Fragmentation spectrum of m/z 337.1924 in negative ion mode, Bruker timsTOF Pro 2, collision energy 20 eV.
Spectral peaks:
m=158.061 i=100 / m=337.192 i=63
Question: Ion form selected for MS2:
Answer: [M-H]-
Question: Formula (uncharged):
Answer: C21H26N2O2
Question: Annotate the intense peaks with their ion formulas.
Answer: 158.061 C10H8NO-
Question: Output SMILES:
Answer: O=C(Cc1cc2ccccc2c(=O)[nH]1)NC1CCCCC12CCCC2
Question: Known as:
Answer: 2-(1-oxo-1,2-dihydroisoquinolin-3-yl)-N-{spiro[4.5]decan-6-yl}acetamide
